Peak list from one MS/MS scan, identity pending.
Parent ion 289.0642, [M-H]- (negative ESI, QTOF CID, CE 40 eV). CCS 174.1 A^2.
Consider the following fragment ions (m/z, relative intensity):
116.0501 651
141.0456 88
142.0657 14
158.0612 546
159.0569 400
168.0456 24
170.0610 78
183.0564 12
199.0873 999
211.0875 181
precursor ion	C14H13N2O3S-
formula	C14H14N2O3S
groups	carboxylic acid, amide, thioether, benzene ring, indole
smiles	O=C(NC1(C(=O)O)CCSC1)c1cccc2cc[nH]c12
